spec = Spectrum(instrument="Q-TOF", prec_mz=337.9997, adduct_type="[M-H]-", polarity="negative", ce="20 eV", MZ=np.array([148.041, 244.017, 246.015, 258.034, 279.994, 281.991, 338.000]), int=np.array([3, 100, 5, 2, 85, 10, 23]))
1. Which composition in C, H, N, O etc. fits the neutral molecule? C15H11Cl2NO4
2. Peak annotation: 279.994 C13H8Cl2NO2-; 244.017 C13H7ClNO2-
3. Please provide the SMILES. O=C(O)COc1cccc(NC(=O)c2cccc(Cl)c2Cl)c1
4. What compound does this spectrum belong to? 2-[3-(2,3-dichlorobenzamido)phenoxy]acetic acid
